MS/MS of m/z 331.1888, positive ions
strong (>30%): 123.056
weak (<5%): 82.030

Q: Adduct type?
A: [M+H]+
Q: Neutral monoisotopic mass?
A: 330.1804
Q: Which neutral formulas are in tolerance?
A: C16H22N6O2 (+3.3 ppm), C20H26O4 (-4.8 ppm), C13H26ClF3N4 (+5.2 ppm), C12H28ClFN4O3 (-5.7 ppm); 35 CHNOPSFCl formulas within 10 ppm
Q: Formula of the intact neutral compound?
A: C16H22N6O2
Q: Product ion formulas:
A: 123.056 C6H7N2O+
Q: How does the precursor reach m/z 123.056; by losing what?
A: C10H16N4O
Q: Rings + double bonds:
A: 9
Q: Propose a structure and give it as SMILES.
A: c1c(C(=O)NCC2CCC(c3nc(C4CC4)n[nH]3)O2)c(C)nn1C
Q: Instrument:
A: Bruker timsTOF Pro 2
Q: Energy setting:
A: 60 eV
Q: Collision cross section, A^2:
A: 180.6
